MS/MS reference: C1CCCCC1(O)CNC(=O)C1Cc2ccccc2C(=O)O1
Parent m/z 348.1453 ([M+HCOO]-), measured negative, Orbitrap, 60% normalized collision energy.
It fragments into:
41.9981 8 CNO-
44.9977 100 CHO2-
52.0188 3 C3H2N-
82.0293 3 C4H4NO-
130.0657 7 C9H8N-
